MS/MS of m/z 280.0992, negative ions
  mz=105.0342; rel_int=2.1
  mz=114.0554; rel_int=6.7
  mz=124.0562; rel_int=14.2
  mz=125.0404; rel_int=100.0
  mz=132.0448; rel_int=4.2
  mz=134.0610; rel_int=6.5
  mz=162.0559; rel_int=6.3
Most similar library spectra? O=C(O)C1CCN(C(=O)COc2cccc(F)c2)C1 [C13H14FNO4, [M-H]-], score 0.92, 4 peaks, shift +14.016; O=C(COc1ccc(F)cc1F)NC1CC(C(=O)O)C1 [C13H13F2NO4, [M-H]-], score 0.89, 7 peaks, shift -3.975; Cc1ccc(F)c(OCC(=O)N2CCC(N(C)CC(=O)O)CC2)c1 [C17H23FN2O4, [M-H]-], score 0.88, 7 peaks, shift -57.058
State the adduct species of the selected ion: [M-H]-
Elemental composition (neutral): C14H16FNO4
Annotate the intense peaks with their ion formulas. 162.0559 C9H8NO2-; 134.0610 C8H8NO-; 132.0448 C8H6NO-; 125.0404 C7H6FO-; 124.0562 C7H7FN-; 114.0554 C5H8NO2-
SMILES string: Cc1ccc(F)c(OCC(=O)NC2CC(C(=O)O)C2)c1
Instrument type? Bruker timsTOF Pro 2
CE: 40 eV
Collision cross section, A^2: 234.1
